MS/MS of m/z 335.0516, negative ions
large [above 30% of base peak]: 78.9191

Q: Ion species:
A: [M-H]-
Q: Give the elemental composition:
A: C14H17BrN4O
Q: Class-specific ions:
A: 78.9191 = bromide
Q: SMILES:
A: c1(Br)cnccc1NC(=O)c1cn(C)nc1C(C)(C)C
Q: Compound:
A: N-(3-bromopyridin-4-yl)-3-tert-butyl-1-methyl-1H-pyrazole-4-carboxamide
Q: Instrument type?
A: Bruker timsTOF Pro 2
Q: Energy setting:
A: 60 eV
Q: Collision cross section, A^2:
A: 174.6
